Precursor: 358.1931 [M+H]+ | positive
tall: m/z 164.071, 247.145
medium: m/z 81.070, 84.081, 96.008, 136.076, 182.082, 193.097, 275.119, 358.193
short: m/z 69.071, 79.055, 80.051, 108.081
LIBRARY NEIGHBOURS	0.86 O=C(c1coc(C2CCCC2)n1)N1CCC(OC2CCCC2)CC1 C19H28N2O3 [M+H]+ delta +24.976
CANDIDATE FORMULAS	C20H24FN3O2 (+1.6 ppm), C18H29FNO3P (-3.0 ppm), C17H28ClF4N (+3.3 ppm), C18H23F4N3 (+8.4 ppm), C10H28N7O5P (-8.8 ppm); 48 CHNOPSFCl formulas within 10 ppm
FORMULA	C20H24FN3O2
DIAGNOSTIC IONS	84.081 = tetrahydropyridinium (piperidine type)
RDBE	10
SMILES	O=C(c1coc(C2CCCC2)n1)N1CCC(Nc2ccc(F)cc2)CC1
INSTRUMENT	Bruker timsTOF Pro 2
COLLISION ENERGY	20/40/60 eV combined
CCS	188.1
